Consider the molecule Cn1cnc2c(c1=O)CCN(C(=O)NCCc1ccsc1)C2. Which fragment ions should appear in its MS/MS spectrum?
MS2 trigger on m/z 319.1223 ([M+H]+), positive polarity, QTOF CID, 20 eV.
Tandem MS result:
strong (>30%): 192.077
medium (5-30%): 319.123 166.098 149.072
CCS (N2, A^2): 173.9
